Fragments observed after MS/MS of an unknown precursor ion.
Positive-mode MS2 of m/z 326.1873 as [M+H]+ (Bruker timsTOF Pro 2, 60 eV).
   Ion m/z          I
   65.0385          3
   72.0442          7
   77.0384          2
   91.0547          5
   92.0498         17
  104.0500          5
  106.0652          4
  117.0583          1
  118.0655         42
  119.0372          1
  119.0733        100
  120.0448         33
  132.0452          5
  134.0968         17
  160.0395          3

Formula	C19H23N3O2
Smiles	c1ccc(CC)c(NCC(=O)Nc2ccc(C(=O)N(C)C)cc2)c1
